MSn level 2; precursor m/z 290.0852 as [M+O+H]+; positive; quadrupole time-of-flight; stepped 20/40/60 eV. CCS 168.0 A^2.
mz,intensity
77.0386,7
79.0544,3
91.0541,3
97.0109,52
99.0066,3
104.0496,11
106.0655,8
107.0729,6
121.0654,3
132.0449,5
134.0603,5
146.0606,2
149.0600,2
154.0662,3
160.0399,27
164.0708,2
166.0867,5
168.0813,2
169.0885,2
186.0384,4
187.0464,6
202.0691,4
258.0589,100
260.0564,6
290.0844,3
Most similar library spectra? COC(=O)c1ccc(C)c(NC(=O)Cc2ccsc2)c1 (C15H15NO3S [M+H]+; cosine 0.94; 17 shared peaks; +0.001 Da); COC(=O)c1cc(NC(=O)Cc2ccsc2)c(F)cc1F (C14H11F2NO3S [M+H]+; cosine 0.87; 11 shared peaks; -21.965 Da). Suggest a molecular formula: C12H16FNO3S. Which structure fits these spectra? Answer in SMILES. CCCS(=O)(=O)CC(=O)Nc1cccc(F)c1C.
